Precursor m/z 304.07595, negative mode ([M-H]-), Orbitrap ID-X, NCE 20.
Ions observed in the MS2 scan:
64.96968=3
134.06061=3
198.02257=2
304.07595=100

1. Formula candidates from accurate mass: C14H15N3O3S (-0.6 ppm), C11H19ClF3NOS (+1.4 ppm), C17H11F4N (+1.5 ppm), C9H18F3N3OS2 (-3.6 ppm), C14H13ClFN5 (-3.7 ppm); 27 CHNOPSFCl formulas within 5 ppm
2. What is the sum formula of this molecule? C14H15N3O3S
3. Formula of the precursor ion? C14H14N3O3S-
4. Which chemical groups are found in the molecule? amide, sulfonamide, benzene ring, pyridine
5. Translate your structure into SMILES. CC(=O)Nc1ccc(S(=O)(=O)NCc2cccnc2)cc1
